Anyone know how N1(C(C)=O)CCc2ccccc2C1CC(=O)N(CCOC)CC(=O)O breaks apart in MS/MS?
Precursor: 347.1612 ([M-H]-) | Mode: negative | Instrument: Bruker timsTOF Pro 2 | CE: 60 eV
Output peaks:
BEGIN PEAKS
(115.0547,23%)
(132.0665,24%)
(143.0503,100%)
(145.0663,2%)
END PEAKS
Collision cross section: 182.8
